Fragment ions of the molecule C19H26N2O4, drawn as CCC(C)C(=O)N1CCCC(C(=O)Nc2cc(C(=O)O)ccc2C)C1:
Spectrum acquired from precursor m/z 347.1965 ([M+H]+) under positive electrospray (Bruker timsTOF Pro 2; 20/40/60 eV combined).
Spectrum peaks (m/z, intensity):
196.134/100 329.186/94 263.140/75 84.081/75 112.076/68 347.198/65 245.129/33 168.139/25 134.061/15 234.113/4 106.066/3 201.140/3.
